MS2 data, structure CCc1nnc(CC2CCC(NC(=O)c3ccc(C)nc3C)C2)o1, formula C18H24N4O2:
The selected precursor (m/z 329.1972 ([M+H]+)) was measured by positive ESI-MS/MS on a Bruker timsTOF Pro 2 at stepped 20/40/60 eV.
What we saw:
77.039 (9) (C6H5+),
79.055 (10) (C6H7+),
106.066 (58) (C7H8N+),
134.061 (79) (C8H8NO+),
179.119 (3) (C10H15N2O+),
329.199 (100) (C18H25N4O2+)
